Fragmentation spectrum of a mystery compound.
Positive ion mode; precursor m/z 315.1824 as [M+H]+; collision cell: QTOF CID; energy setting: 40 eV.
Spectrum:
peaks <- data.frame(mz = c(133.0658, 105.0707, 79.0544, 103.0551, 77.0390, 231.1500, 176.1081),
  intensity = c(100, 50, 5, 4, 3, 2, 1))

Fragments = 133.0658 C9H9O+, 105.0707 C8H9+, 103.0551 C8H7+, 77.0390 C6H5+
Formula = C17H22N4O2
Smiles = n1c(C)noc1CN1CCN(C(=O)c2cc(C)cc(C)c2)CC1
Name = 1-(3,5-dimethylbenzoyl)-4-[(3-methyl-1,2,4-oxadiazol-5-yl)methyl]piperazine
